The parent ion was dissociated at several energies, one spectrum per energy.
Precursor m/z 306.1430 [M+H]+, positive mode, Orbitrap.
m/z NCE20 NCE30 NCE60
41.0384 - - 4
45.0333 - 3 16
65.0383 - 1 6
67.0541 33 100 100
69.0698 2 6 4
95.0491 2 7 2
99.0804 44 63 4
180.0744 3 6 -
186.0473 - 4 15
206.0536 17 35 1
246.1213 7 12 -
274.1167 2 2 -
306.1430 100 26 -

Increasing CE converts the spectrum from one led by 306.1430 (C13H19F3N3O2+) to one led by 67.0541 (C5H7+).
Label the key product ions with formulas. 246.1213 C11H15F3N3+, 206.0536 C7H7F3N3O+, 186.0473 C7H6F2N3O+, 99.0804 C6H11O+, 67.0541 C5H7+, 45.0333 C2H5O+. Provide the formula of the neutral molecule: C13H18F3N3O2. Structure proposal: COCC1(C(=O)Nc2c(C)c(C(F)(F)F)nn2C)CCC1.
